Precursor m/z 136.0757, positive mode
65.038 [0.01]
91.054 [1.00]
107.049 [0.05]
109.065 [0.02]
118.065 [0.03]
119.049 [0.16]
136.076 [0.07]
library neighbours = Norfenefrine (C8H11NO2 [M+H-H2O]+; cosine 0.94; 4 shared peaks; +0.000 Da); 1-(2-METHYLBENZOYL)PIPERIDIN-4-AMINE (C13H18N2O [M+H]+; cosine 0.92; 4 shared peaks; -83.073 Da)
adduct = [M+H-H2O]+
formula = C8H11NO2
class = Benzenoids > Phenols > 1-hydroxy-2-unsubstituted benzenoids
smiles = NCC(O)c1ccc(O)cc1
name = Octopamine
instrument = Orbitrap ID-X
collision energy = NCE 30%
